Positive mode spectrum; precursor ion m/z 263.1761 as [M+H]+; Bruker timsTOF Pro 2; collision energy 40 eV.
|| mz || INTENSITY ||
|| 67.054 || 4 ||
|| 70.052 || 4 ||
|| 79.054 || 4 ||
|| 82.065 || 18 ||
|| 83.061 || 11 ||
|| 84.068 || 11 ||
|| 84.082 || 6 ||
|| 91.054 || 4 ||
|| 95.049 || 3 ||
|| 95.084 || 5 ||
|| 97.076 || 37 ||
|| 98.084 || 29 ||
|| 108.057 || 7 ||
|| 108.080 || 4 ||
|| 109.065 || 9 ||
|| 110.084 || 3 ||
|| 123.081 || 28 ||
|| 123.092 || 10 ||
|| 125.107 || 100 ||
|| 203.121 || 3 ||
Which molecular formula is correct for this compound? C15H22N2O2. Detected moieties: tertiary amine, nitrile, morpholine, furan. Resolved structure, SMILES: CCc1ccc(C2COCCN2CCCCC#N)o1. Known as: 5-[3-(5-ethylfuran-2-yl)morpholin-4-yl]pentanenitrile.
